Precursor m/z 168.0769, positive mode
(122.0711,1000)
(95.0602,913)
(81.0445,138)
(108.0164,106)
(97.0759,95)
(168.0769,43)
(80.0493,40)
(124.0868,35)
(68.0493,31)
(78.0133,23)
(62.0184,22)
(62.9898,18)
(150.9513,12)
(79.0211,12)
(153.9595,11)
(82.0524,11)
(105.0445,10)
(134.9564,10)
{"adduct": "[M+H]+", "candidate_formulas": "C7H9N3O2 (+0.9 ppm)", "formula": "C7H9N3O2", "precursor_ion": "C7H10N3O2+", "neutral_losses": "CO2 (carbon dioxide) to 124.0868, CH2O2 (formic acid (or H2O + CO)) to 122.0711", "groups": "carboxylic acid; pyrimidine", "smiles": "CNc1nc(C)cc(C(=O)O)n1", "instrument": "Orbitrap ID-X", "collision_energy": "30% (normalized)"}
